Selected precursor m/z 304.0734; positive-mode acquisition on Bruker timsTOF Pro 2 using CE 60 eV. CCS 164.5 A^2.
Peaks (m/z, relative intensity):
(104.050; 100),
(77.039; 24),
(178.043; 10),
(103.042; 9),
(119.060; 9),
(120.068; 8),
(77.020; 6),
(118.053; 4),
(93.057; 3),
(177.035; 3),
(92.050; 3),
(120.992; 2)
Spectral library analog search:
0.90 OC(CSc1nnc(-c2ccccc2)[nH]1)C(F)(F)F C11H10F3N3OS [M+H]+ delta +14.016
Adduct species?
[M+H]+
Calculate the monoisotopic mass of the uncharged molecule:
303.0653
Deduce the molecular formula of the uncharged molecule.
C12H12F3N3OS
PRECURSOR_FORMULA:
C12H13F3N3OS+
Total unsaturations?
7
Compound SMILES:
OC(CSc1nnc(-c2ccccc2)[nH]1)CC(F)(F)F
